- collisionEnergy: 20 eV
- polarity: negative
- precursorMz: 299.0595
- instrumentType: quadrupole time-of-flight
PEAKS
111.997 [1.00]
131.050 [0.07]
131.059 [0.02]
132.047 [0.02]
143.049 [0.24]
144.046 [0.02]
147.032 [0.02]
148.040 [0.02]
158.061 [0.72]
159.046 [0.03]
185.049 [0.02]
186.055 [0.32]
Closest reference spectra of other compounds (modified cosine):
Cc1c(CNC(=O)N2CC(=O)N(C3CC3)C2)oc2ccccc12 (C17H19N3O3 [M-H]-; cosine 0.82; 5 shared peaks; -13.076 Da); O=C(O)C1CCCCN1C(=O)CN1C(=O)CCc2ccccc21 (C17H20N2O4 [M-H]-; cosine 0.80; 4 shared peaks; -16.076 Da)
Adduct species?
[M-H]-
Molecular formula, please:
C16H13ClN2O2
Parent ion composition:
C16H12ClN2O2-
Fragment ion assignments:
186.055 C11H8NO2-; 158.061 C10H8NO-; 111.997 C5H3ClN-
Precursor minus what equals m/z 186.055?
C5H4ClN
Structure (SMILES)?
c1(OCC#C)cccc(CNC(=O)c2ccncc2Cl)c1
